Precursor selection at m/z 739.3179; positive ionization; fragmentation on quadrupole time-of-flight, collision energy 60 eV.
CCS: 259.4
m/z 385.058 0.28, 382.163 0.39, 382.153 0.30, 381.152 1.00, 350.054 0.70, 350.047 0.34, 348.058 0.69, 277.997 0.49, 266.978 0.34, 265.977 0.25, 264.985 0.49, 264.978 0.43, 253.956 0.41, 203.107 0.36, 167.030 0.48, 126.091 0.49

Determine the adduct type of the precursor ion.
[2M+Na]+
Theoretical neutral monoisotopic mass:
358.1641
Which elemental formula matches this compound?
C18H22N4O4
Annotated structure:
CCOc1nc(C)ccc1C(=O)N1CC2COCC2(c2nnc(C)o2)C1
